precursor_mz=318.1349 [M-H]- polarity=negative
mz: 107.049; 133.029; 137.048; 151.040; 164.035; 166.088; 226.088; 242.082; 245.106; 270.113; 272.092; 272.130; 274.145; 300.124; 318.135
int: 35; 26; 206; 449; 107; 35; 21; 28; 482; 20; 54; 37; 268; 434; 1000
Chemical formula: C17H21NO5. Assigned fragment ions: 300.124 C17H18NO4-, 274.145 C16H20NO3-, 272.130 C16H18NO3-, 272.092 C15H14NO4-, 245.106 C14H15NO3-, 164.035 C8H6NO3-, 151.040 C8H7O3-, 137.048 C7H7NO2-. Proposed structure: CCOc1ccc(NC(=O)C2CC=CCC2C(=O)O)cc1CO. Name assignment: 6-{[4-ethoxy-3-(hydroxymethyl)phenyl]carbamoyl}cyclohex-3-ene-1-carboxylic acid. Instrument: Bruker timsTOF Pro 2. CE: 20 eV. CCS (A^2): 194.7.
